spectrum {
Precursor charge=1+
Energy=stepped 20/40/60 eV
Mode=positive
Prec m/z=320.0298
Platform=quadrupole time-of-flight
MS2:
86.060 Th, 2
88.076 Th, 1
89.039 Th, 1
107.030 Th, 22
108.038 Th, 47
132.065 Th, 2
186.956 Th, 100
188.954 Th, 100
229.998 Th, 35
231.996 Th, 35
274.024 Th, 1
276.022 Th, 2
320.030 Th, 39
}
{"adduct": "[M+H]+", "formula": "C12H15BrFNO3", "name": "3-{[(5-bromo-2-fluorophenyl)methyl](methyl)amino}-2-hydroxy-2-methylpropanoic acid", "smiles": "c1(F)ccc(Br)cc1CN(C)CC(C)(O)C(=O)O"}
